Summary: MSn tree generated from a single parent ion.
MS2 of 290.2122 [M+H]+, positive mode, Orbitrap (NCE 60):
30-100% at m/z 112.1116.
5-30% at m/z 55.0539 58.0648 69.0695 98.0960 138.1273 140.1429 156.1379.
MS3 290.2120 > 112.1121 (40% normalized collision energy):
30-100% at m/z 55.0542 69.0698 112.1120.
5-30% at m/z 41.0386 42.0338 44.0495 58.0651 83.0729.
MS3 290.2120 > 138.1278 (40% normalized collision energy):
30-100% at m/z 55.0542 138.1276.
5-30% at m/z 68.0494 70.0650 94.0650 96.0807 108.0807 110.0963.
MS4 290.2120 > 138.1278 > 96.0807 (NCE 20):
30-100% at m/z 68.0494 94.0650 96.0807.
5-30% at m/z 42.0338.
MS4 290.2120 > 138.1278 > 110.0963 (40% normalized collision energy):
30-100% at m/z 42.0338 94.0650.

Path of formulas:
C18H28NO2+ -(C11H14O2)-> C7H14N+
C18H28NO2+ -(C9H12O2)-> C9H16N+ -(C3H6)-> C6H10N+
C18H28NO2+ -(C9H12O2)-> C9H16N+ -(C2H4)-> C7H12N+
Formula: C18H27NO2
Smiles: C1CCc2ccc(OCC(O)CN3CCCC(C)C3)cc21
